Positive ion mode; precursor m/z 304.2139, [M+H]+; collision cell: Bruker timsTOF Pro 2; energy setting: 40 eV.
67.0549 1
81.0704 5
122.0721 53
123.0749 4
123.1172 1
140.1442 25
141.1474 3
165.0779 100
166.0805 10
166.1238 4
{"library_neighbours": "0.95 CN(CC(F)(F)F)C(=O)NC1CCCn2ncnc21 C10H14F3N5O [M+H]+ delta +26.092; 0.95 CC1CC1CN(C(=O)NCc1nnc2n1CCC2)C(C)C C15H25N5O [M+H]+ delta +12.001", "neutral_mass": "303.2059", "formula": "C16H25N5O", "fragments": "166.1238 C10H16NO+; 165.0779 C7H9N4O+; 140.1442 C9H18N+; 122.0721 C6H8N3+; 81.0704 C6H9+", "smiles": "O=C(NCc1nnc2n1CCC2)N1CCC2CCCCC2C1"}
